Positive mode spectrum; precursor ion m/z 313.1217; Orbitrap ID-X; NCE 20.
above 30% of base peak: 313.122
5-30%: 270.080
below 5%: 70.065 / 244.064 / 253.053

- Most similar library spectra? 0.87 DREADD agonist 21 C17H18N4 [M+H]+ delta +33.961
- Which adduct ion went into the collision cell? [M+H]+
- Possible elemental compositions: C17H17ClN4 (+0.8 ppm), C12H22F2N2OS2 (+0.8 ppm), C9H18ClF5N4 (+1.3 ppm); 24 CHNOPSFCl formulas within 5 ppm
- Molecular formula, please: C17H17ClN4
- Which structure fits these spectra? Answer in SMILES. Clc1ccc2c(c1)N=C(N1CCNCC1)c1ccccc1N2
- Title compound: N-Desmethylclozapine
